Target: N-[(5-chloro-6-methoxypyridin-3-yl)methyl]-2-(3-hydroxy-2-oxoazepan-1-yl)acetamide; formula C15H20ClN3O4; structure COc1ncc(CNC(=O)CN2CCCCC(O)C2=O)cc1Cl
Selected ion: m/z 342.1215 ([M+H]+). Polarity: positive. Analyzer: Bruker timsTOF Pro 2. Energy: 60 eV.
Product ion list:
abundant, >30%: 156.0217 [C7H7ClNO+] 114.0924 [C6H12NO+] 87.0006 85.0655 [C5H9O+]
less abundant, 5-30%: 142.0064 [C6H5ClNO+] 128.0271 [C6H7ClN+] 114.9949 96.0815 [C6H10N+] 70.0662 [C4H8N+]
low abundance, <5%: 127.0189 93.0579 [C6H7N+]
